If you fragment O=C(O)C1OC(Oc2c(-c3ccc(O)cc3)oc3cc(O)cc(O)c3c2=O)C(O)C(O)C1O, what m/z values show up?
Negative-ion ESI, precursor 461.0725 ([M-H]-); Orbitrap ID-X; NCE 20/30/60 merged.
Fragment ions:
(59.013,6) = C2H3O2-, (71.013,5) = C3H3O2-, (85.029,7) = C4H5O2-, (95.013,3) = C5H3O2-, (99.008,2) = C4H3O3-, (113.024,19) = C5H5O3-, (163.003,3) = C8H3O4-, (175.024,7) = C6H7O6-, (185.060,3), (187.039,4), (213.055,3), (227.034,3), (229.050,18), (257.045,9) = C14H9O5-, (285.040,100) = C15H9O6-, (461.073,6) = C21H17O12-
